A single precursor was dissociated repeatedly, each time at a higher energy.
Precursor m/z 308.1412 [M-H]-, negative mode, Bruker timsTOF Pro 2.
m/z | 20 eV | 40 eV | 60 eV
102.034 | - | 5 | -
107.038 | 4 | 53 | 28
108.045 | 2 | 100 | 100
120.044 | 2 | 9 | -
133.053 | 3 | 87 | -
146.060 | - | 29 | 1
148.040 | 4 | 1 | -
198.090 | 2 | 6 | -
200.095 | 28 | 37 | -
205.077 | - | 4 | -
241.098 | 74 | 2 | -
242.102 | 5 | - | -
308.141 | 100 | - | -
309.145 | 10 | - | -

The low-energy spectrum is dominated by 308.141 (C18H18N3O2-), the high-energy spectrum by 108.045 (C6H6NO-).
{"fragments": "241.098 C14H13N2O2-; 200.095 C12H12N2O-; 146.060 C9H8NO-; 133.053 C8H7NO-; 108.045 C6H6NO-; 107.038 C6H5NO-", "formula": "C18H19N3O2", "name": "N-(2-cyano-2-methylethyl)-3-{[(6-methylpyridin-3-yl)oxy]methyl}benzamide", "smiles": "Cc1ccc(OCc2cccc(C(=O)NCC(C)C#N)c2)cn1"}
